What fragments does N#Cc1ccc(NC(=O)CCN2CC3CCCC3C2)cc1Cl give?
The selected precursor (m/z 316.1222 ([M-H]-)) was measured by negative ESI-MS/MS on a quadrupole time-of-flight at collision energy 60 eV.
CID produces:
intense, > 30 %: 115.031 [C7H3N2-],151.008,191.002 [C9H4ClN2O-]
moderate, 5–30 %: 151.003,205.016 [C10H6ClN2O-]
CCS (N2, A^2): 188.3
